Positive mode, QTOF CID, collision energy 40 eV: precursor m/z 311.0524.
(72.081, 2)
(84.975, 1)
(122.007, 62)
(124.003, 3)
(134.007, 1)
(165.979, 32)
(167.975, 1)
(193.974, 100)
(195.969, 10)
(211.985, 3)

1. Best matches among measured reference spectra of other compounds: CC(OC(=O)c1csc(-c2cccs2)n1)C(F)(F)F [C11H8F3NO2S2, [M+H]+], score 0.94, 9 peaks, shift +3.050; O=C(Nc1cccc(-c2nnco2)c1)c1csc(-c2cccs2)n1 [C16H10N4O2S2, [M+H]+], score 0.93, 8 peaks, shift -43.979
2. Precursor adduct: [M+H]+
3. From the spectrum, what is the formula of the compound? C13H14N2O3S2
4. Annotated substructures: carboxylic acid, amide, thiophene, thiazole
5. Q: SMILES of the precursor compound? CCCN(CC(=O)O)C(=O)c1csc(-c2cccs2)n1
